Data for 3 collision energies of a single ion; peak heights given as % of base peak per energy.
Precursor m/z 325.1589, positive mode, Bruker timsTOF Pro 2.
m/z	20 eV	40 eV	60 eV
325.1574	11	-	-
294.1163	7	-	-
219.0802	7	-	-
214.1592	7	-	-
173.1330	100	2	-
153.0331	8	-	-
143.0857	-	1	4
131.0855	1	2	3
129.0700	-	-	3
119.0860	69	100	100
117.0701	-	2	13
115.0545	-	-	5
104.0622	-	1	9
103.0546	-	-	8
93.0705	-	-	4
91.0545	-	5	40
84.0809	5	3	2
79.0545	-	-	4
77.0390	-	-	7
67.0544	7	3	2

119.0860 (C9H11+) becomes the base peak at high energy, while 173.1330 (C13H17+) holds that role at low energy.
Question: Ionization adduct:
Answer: [M+H]+
Question: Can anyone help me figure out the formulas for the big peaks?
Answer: 173.1330 C13H17+, 119.0860 C9H11+, 117.0701 C9H9+, 91.0545 C7H7+
Question: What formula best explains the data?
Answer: C16H24N2O3S
Question: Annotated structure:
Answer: CNS(=O)(=O)CC(=O)NCC1(c2ccc(C)c(C)c2)CCC1
Question: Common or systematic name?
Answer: N-{[1-(3,4-dimethylphenyl)cyclobutyl]methyl}-2-(methylsulfamoyl)acetamide
